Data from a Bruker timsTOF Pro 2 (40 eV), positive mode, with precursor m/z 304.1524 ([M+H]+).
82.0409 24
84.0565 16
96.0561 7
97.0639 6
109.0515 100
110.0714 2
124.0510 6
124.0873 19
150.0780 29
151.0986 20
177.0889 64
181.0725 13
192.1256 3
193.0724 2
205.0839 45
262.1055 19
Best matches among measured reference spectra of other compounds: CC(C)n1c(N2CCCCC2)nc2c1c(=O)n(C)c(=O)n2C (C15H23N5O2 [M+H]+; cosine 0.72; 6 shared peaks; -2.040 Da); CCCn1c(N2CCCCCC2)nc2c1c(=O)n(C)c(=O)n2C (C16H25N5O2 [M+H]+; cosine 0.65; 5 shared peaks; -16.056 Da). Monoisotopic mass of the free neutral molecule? 303.1444. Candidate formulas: C13H17N7O2 (+2.5 ppm), C9H23ClFN5O3 (-7.3 ppm), C12H24F3NO2S (-9.4 ppm); 26 CHNOPSFCl formulas within 10 ppm. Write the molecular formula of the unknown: C13H17N7O2. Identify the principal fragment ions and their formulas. 262.1055 C10H12N7O2+, 151.0986 C7H11N4+, 124.0873 C6H10N3+, 84.0565 C3H6N3+, 82.0409 C3H4N3+. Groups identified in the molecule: imidazole; pyrimidine. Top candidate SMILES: CCCn1ncnc1Cn1cnc2c1c(=O)n(C)c(=O)n2C.
